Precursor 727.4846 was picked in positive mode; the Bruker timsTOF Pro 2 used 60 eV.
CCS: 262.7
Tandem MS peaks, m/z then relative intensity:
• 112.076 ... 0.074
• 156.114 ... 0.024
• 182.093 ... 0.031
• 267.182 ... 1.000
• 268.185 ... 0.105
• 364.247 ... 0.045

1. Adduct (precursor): [2M+H]+
2. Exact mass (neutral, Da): 363.2383
3. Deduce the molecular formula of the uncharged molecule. C17H29N7O2
4. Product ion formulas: 364.247 C17H30N7O2+, 267.182 C13H23N4O2+, 182.093 C8H12N3O2+, 112.076 C6H10NO+
5. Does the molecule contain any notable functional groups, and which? urea, piperidine, piperazine
6. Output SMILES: n1(CCNC(=O)N2CCN(C(=O)N3CCCCC3)CC2)cnnc1CC
